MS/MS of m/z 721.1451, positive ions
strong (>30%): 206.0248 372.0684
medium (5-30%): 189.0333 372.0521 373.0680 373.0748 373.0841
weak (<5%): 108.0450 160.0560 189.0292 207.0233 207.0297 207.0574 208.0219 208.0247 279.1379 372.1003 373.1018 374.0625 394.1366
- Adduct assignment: [2M+Na]+
- Neutral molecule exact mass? 349.0784
- Deduce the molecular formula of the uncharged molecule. C17H16FNO4S
- Connectivity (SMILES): CC(NC(=O)c1cc2c(s1)CCOC2)(C(=O)O)c1ccc(F)cc1
- Instrument: Bruker timsTOF Pro 2
- Energy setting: 40 eV
- CCS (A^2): 261.8
